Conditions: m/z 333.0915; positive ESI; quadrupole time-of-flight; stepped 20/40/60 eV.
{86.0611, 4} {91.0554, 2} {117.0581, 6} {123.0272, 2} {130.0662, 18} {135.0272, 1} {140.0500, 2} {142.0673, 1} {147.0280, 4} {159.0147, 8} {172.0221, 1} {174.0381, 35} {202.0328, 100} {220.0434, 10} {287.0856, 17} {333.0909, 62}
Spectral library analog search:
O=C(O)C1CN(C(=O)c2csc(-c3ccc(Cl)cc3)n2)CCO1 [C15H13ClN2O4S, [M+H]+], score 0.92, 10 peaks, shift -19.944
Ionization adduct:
[M+H]+
Formulas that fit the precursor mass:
C11H19F2O7P (+1.7 ppm), C8H18ClFN6O3S (+2.6 ppm), C16H16N2O4S (+3.4 ppm), C12H22ClFO5S (-5.5 ppm), C11H23Cl2N2O3P (+5.7 ppm); 88 CHNOPSFCl formulas within 10 ppm
Candidate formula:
C16H16N2O4S
Q: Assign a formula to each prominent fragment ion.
287.0856 C15H15N2O2S+; 202.0328 C11H8NOS+; 174.0381 C10H8NS+
What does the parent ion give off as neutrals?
CH2O2 (formic acid (or H2O + CO)) to 287.0856
Structural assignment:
Cc1ccc(-c2nc(C(=O)N3CCOC(C(=O)O)C3)cs2)cc1
Give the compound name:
4-[2-(4-methylphenyl)-1,3-thiazole-4-carbonyl]morpholine-2-carboxylic acid
